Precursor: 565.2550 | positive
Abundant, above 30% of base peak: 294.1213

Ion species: [2M+Na]+. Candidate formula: C15H17N3O2. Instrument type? Bruker timsTOF Pro 2. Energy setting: 20/40/60 eV combined. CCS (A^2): 252.1.
